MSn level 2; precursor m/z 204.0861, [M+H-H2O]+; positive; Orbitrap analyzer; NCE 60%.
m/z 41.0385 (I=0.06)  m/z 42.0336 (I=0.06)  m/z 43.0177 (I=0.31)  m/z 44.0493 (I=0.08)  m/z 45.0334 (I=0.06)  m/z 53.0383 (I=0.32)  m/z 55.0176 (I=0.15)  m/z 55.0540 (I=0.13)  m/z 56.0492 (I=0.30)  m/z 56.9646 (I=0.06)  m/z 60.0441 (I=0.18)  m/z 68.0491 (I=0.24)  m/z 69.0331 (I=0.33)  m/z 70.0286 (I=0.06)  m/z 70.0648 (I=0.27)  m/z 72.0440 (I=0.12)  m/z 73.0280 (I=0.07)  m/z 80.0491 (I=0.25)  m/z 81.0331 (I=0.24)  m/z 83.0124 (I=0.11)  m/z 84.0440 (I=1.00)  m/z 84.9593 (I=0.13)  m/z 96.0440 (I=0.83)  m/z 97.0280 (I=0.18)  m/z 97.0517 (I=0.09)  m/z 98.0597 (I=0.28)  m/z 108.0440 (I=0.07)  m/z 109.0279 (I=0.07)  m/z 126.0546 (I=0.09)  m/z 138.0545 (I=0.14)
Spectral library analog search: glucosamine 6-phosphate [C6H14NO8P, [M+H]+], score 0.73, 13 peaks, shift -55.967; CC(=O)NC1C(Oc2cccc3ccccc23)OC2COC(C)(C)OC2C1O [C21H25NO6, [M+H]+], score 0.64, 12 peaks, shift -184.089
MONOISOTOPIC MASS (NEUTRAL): 221.0899
Best-fit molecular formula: C8H15NO6
Into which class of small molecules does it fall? Organic oxygen compounds / Organooxygen compounds
Proposed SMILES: CC(=O)NC(C=O)C(O)C(O)C(O)CO
Which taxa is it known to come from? Phaseolus vulgaris, Homo sapiens
